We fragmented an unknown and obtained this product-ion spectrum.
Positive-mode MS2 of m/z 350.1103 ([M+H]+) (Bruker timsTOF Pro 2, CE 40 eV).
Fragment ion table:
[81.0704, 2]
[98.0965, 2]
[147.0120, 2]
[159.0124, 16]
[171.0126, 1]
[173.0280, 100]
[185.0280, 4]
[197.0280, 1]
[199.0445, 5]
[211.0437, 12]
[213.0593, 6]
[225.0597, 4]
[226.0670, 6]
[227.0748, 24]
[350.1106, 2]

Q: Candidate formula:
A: C14H21ClFN3O2S
Q: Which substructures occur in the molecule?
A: sulfonamide; pyridine; piperidine; aryl fluoride; aryl chloride
Q: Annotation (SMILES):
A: C(NS(=O)(=O)C(C)C)C1CCCN(c2ncc(Cl)cc2F)C1
